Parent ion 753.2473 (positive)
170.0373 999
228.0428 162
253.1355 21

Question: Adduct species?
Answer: [2M+H]+
Question: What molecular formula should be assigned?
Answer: C19H21ClN2O4
Question: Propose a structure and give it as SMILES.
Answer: COc1cc(CNC2COc3ccccc3C2)cc(Cl)c1OCC(N)=O
Question: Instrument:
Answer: Bruker timsTOF Pro 2
Question: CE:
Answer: 60 eV
Question: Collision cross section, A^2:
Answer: 251.4
